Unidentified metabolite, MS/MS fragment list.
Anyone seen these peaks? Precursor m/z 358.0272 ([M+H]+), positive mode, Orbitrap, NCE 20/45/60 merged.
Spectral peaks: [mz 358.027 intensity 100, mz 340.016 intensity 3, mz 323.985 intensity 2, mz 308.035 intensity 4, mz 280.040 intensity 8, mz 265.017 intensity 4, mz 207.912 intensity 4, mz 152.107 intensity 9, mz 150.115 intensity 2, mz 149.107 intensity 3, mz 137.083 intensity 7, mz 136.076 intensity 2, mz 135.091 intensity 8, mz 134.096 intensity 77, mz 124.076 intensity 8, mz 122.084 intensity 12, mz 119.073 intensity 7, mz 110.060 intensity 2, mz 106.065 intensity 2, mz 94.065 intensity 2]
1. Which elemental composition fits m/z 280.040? C13H12Cl2N3+
2. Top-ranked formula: C15H14Cl3N3O
3. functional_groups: amide; pyridine; aryl chloride
4. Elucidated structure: Cc1ccnc(C(C)C)c1NC(=O)c1cc(Cl)c(Cl)nc1Cl
